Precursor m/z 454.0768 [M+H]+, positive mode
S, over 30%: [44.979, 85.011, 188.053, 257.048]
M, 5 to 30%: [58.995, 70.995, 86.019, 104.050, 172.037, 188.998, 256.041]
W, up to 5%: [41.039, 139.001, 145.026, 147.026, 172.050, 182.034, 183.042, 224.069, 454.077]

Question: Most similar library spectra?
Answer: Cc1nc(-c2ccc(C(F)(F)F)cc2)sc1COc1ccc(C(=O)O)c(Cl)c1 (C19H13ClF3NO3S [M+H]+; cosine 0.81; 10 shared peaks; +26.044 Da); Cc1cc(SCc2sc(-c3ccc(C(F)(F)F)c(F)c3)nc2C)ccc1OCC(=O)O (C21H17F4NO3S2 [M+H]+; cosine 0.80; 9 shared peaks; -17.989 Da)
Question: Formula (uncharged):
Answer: C21H18F3NO3S2
Question: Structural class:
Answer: Phenoxyacetic acid derivatives
Question: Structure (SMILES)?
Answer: OC(=O)COc1ccc(SCc2sc(-c3ccc(C(F)(F)F)cc3)nc2C)cc1C
Question: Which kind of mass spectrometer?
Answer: Orbitrap ID-X, MSn scans merged into one pseudo-MS2
Question: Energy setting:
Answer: NCE 20/40/45/60 merged
